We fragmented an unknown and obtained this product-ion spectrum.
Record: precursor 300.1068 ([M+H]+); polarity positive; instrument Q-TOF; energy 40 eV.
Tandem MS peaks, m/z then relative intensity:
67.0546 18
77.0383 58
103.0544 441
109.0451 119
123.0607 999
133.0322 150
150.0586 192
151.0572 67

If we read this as [M+H]+, the neutral should be 300.1068 - 1.0073 = 299.0995 Da.
Candidate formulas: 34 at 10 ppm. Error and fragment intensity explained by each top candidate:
C12H12F3N5O +0.4 ppm, 100%
C14H18FNO3S +1.3 ppm, 100%
C14H16ClF2N3 -1.9 ppm, 100%
C12H15F2N5S -7.0 ppm, 100%
The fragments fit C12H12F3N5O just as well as C14H18FNO3S, but the true formula is C14H18FNO3S (+1.3 ppm, RDBE 6).
Diagnostic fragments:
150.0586 C5H12NO2S+, loss of C9H7FO
133.0322 C5H9O2S+, loss of C9H10FNO
123.0607 C8H8F+, loss of C6H11NO3S
109.0451 C7H6F+, loss of C7H13NO3S; fluorobenzyl
103.0544 C8H7+, loss of C6H12FNO3S
77.0383 C6H5+, loss of C8H14FNO3S; phenyl
Observed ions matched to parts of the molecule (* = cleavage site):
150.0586 *NC1CCCS(=O)(=O)C1
133.0322 *C1CCCS(=O)(=O)C1
123.0607 *CCc1cccc(F)c1
109.0451 *Cc1cccc(F)c1
Result: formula C14H18FNO3S, SMILES N(C(=O)CCc1cccc(F)c1)C1CCCS(=O)(=O)C1
Similar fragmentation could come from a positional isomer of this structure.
